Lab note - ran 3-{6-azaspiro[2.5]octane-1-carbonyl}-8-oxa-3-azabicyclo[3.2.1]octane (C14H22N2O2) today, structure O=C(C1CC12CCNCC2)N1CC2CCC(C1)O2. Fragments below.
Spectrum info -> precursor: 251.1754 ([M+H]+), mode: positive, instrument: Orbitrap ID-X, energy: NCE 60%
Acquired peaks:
(140.0702, 385) <C7H10NO2+>
(138.0909, 132) <C8H12NO+>
(114.0909, 697) <C6H12NO+>
(110.0960, 164) <C7H12N+>
(109.0644, 462) <C7H9O+>
(96.0804, 311) <C6H10N+>
(93.0695, 146) <C7H9+>
(82.0283, 265) <C4H4NO+>
(81.0695, 999) <C6H9+>
(79.0538, 320) <C6H7+>
(68.0491, 109) <C4H6N+>
(42.0337, 111) <C2H4N+>
